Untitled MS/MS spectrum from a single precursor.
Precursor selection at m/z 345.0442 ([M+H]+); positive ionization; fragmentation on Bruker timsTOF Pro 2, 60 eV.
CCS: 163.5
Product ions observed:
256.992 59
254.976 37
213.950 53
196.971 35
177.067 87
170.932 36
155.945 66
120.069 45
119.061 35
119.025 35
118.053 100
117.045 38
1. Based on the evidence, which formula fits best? C13H17BrN2O4
2. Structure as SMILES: COCC1CN(c2nccc(C(=O)OC)c2Br)CCO1
